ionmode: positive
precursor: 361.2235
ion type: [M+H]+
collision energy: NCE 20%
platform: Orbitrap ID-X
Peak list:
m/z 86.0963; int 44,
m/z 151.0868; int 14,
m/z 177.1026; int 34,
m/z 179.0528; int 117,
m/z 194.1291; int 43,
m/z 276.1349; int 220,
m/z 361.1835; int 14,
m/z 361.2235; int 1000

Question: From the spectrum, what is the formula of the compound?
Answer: C19H28N4O3
Question: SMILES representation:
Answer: COc1ccnc(N2CCN(C(=O)C3CC(=O)N(CC(C)C)C3)CC2)c1
